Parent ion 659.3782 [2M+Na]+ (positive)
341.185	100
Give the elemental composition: C18H26N2O3. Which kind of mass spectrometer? Bruker timsTOF Pro 2. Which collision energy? 40 eV. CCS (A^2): 252.4.
